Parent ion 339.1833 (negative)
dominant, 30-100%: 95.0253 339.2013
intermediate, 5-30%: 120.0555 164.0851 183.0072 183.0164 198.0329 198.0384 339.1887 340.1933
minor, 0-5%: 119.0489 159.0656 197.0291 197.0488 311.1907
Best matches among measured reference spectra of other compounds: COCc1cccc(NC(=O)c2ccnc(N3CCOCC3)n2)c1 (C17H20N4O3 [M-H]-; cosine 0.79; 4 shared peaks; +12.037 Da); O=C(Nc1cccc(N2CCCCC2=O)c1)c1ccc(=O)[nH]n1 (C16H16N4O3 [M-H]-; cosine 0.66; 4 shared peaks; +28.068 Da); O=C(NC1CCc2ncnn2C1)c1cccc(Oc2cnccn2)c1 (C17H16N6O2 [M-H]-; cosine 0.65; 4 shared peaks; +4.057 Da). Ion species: [M-H]-. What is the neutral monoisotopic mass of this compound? 340.1899. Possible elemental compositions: C19H24N4O2 (+1.9 ppm), C13H26F2N4O4 (-4.8 ppm), C16H25F5N2 (-9.4 ppm), C24H24N2 (-9.9 ppm); 38 CHNOPSFCl formulas within 10 ppm. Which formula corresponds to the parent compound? C19H24N4O2. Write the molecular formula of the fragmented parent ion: C19H23N4O2-. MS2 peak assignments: 164.0851 C8H10N3O-. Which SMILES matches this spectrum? CCc1ccc(CC)c(NC(=O)c2ccnc(N3CCOCC3)n2)c1. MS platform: Bruker timsTOF Pro 2. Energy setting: 40 eV. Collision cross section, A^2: 192.4.
